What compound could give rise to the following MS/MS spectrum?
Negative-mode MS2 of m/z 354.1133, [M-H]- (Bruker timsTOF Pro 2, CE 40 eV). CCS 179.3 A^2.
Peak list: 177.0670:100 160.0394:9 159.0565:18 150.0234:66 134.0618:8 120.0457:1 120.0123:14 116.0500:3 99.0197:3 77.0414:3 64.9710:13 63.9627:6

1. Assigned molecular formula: C15H21N3O5S
2. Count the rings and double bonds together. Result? 7
3. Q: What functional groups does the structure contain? amide; sulfonamide; benzene ring; morpholine
4. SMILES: O=C(CNC(=O)c1ccccc1)NCCS(=O)(=O)N1CCOCC1
5. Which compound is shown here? N-[2-(morpholine-4-sulfonyl)ethyl]-2-(phenylformamido)acetamide
